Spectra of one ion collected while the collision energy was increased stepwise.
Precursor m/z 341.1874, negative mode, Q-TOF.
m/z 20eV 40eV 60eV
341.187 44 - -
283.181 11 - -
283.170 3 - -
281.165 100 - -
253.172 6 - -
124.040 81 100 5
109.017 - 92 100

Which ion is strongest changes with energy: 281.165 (C18H21N2O-) at the low end, 109.017 (C5H3NO2-) at the high end.
1. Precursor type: [M-H]-
2. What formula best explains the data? C20H26N2O3
3. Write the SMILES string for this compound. COc1ncccc1OCC(=O)Nc1c(C(C)C)cccc1C(C)C
